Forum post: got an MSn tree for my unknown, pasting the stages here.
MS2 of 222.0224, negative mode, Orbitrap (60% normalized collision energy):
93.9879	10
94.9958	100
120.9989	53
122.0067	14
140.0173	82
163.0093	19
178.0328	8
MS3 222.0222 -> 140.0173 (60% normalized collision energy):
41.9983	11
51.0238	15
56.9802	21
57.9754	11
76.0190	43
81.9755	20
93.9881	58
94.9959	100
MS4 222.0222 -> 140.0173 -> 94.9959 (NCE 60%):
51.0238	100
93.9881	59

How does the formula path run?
C10H8NO3S- -(C4H2O2)-> C6H6NOS- -(CH3NO)-> C5H3S-
Which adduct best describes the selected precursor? [M-H]-. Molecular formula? C10H9NO3S. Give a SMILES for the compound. CC1Sc2ccc(C(=O)O)cc2NC1=O.
